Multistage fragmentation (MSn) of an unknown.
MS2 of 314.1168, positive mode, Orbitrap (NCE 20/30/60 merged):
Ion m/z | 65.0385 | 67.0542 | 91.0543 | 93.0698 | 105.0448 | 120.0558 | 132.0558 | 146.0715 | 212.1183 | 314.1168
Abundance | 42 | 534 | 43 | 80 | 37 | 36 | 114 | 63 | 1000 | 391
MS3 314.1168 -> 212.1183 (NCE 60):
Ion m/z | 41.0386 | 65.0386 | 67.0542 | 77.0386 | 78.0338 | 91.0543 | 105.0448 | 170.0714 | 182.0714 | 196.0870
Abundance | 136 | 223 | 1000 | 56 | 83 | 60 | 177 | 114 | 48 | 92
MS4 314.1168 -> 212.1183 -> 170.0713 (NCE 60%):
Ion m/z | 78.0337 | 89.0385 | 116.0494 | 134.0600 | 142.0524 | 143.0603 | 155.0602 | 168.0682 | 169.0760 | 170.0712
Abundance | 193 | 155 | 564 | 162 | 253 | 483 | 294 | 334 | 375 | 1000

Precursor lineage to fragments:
C16H17ClN5+ -(C3H3ClN2)-> C13H14N3+ -(C3H6)-> C10H8N3+
Which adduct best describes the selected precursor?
[M+H]+
Determine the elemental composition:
C16H16ClN5
Best-matching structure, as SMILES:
N#Cc1ncccc1N1C2CCC1CC(n1cc(Cl)cn1)C2
